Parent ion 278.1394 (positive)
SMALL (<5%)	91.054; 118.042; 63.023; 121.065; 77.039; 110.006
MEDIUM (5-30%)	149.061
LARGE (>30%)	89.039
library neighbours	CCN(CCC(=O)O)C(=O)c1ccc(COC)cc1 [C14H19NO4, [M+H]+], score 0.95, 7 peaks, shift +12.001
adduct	[M+H]+
formula	C15H19NO4
precursor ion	C15H20NO4+
groups	carboxylic acid, amide, methoxy, benzene ring, piperidine
smiles	COCc1ccc(C(=O)N2CCCC(C(=O)O)C2)cc1
instrument	Bruker timsTOF Pro 2
collision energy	60 eV
ccs	165.3
